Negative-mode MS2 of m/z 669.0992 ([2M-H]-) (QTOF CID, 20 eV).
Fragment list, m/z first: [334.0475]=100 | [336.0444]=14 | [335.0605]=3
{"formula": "C14H13ClF3NO3"}
